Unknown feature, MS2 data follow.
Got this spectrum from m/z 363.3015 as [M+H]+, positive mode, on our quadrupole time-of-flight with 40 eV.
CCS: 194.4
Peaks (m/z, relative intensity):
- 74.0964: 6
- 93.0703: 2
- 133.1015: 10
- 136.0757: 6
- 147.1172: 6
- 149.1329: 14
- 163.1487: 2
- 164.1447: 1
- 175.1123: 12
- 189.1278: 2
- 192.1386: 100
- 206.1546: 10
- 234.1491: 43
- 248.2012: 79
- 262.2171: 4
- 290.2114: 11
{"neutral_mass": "362.2933", "precursor_ion": "C22H39N2O2+", "fragments": "248.2012 C16H26NO+, 234.1491 C14H20NO2+, 192.1386 C12H18NO+, 175.1123 C12H15O+, 149.1329 C11H17+", "formula": "C22H38N2O2", "rdbe": "5", "groups": "amide", "name": "N-tert-butyl-2-{3-[(tert-butylcarbamoyl)methyl]adamantan-1-yl}acetamide", "smiles": "O=C(CC12CC3CC(CC(CC(=O)NC(C)(C)C)(C3)C1)C2)NC(C)(C)C"}
